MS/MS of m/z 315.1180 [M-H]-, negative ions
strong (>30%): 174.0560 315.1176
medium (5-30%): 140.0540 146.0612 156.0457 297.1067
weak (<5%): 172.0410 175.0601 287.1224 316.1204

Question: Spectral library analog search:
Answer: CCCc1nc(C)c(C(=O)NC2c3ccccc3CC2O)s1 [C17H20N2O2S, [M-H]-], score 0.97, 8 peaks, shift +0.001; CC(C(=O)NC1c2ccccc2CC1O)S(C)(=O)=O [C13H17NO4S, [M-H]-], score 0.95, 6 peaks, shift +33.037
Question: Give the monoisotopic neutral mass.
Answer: 316.1245
Question: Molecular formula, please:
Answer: C17H20N2O2S
Question: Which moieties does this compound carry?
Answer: amide, alcohol, benzene ring, thiazole
Question: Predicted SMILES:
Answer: CC(C)Cc1ncc(C(=O)NC2c3ccccc3CC2O)s1
Question: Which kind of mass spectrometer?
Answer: Bruker timsTOF Pro 2
Question: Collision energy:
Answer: 20 eV
Question: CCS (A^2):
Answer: 182.5
